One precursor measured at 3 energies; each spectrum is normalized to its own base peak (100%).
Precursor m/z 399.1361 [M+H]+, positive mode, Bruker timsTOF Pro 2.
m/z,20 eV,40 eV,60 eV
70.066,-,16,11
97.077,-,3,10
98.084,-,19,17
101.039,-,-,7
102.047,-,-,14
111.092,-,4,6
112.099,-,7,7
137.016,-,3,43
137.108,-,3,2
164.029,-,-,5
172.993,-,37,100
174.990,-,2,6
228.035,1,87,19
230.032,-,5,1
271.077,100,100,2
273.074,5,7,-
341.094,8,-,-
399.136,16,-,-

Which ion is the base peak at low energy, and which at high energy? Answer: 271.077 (C13H17Cl2N2+) and 172.993 (C8H7Cl2+), respectively.
Predicted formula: C18H24Cl2N4O2. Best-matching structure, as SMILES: COC(C)c1noc(CN2CCN(CCc3ccc(Cl)c(Cl)c3)CC2)n1. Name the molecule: 1-[2-(3,4-dichlorophenyl)ethyl]-4-{[3-(1-methoxyethyl)-1,2,4-oxadiazol-5-yl]methyl}piperazine.
